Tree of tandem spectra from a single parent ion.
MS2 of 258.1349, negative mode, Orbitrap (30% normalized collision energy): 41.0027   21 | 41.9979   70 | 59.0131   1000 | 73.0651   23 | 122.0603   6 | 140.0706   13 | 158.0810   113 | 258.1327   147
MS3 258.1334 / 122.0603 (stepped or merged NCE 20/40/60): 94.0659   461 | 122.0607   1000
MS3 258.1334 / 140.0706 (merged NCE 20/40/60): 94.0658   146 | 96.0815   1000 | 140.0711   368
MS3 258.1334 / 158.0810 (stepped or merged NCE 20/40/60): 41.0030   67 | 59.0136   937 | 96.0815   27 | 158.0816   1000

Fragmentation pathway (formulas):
C12H20NO5-, minus C5H12O4 gives C7H8NO-
C12H20NO5-, minus C5H10O3 gives C7H10NO2-
adduct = [M-H]-
formula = C12H21NO5
smiles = CC(C)(C)OC(=O)N1CCC(O)(CC(=O)O)CC1
